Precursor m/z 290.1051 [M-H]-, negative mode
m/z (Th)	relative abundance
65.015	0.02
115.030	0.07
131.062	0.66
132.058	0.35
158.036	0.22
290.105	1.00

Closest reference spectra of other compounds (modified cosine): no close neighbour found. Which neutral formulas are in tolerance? C8H15ClFN9 (+0.3 ppm), C16H13N5O (+1.3 ppm), C12H21NO5S (-5.7 ppm), C13H19F2NO2S (+6.6 ppm), C8H20ClF2N5S (+9.5 ppm); 27 CHNOPSFCl formulas within 10 ppm. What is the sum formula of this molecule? C16H13N5O. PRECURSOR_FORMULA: C16H12N5O-. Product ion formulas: 158.036 C8H4N3O-; 132.058 C7H6N3-; 131.062 C8H7N2-. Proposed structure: Cc1ccn2ncc(C(=O)Nc3cc(C#N)ccc3C)c2n1. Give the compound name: N-(5-cyano-2-methylphenyl)-5-methylpyrazolo[1,5-a]pyrimidine-3-carboxamide. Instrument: Bruker timsTOF Pro 2. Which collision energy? 20/40/60 eV combined. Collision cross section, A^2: 163.6.
